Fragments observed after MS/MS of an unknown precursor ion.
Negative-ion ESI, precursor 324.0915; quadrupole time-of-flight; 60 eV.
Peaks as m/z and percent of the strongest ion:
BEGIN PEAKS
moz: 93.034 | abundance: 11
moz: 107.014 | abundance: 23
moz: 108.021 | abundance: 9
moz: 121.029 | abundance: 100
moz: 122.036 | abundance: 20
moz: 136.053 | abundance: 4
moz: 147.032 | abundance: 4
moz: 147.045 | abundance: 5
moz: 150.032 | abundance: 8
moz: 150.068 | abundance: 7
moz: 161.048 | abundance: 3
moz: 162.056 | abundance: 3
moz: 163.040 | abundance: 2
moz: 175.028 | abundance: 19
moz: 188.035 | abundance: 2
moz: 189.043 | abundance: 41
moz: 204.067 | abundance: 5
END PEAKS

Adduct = [M-H]-
Fragments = 189.043 C10H7NO3-; 175.028 C9H5NO3-; 122.036 C7H6O2-; 121.029 C7H5O2-; 93.034 C6H5O-
Formula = C15H19NO5S
Name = 3-(3-ethoxy-4-methoxybenzamido)thiolane-3-carboxylic acid
Smiles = CCOc1cc(C(=O)NC2(C(=O)O)CCSC2)ccc1OC
